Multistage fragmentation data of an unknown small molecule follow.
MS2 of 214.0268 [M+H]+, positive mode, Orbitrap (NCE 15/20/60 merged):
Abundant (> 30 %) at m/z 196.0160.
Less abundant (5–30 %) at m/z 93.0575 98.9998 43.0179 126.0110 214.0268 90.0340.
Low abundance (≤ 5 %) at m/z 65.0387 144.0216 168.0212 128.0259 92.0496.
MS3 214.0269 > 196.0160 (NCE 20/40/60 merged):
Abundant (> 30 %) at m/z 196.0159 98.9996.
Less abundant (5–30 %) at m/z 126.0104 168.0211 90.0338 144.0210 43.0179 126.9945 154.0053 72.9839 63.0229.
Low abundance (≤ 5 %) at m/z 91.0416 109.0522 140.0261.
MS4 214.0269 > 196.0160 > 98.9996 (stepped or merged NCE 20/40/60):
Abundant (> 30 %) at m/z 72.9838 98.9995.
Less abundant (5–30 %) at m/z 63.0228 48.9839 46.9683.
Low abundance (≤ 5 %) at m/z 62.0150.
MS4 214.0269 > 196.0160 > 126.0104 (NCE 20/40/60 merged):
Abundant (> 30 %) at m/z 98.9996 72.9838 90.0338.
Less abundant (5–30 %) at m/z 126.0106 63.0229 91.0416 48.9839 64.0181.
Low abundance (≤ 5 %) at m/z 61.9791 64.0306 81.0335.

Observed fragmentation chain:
C9H9ClNO3+ -(H2O)-> C9H7ClNO2+ -(C3H2O2)-> C6H5ClN+
1. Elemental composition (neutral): C9H8ClNO3
2. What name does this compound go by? 5-acetamido-2-chlorobenzoic acid
3. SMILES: CC(=O)Nc1ccc(Cl)c(C(=O)O)c1
